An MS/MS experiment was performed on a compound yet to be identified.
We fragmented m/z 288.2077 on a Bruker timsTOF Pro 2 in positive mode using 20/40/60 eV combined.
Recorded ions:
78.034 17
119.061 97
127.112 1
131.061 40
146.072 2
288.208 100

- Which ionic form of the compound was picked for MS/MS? [M+H]+
- Which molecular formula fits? C17H25N3O
- Structure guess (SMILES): CC(C)(C)C1OCCC1CNCc1cccc2nccn12
